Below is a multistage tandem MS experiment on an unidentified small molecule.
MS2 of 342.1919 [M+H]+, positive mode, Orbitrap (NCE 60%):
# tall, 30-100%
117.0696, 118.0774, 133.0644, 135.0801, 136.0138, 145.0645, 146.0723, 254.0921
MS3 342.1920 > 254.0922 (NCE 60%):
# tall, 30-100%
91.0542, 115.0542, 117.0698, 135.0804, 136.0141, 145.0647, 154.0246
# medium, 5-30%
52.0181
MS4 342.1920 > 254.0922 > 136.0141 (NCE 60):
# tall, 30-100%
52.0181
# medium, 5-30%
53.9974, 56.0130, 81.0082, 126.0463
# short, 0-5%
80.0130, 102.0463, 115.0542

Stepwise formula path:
C18H24N5O2+ -(C4H12N2)-> C14H12N3O2+ -(C9H10)-> C5H2N3O2+
1. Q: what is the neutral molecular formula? C18H23N5O2
2. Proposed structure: CNCc1c(C)cc(C(=O)Nc2cn[nH]c2C(=O)NC2CC2)cc1C
